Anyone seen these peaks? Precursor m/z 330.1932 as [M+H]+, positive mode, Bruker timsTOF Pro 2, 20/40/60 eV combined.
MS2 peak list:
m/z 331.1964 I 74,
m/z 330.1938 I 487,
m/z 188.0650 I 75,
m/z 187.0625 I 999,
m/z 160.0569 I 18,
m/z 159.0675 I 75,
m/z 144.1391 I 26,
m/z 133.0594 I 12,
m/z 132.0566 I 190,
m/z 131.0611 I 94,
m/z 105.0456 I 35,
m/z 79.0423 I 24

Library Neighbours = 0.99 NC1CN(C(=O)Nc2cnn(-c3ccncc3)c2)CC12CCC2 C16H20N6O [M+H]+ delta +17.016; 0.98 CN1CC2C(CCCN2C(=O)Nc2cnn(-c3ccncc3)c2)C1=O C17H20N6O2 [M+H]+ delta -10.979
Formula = C17H23N5O2
Rdbe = 9
Smiles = COC1CCN(C(=O)Nc2cnn(-c3ccncc3)c2)CC1(C)C
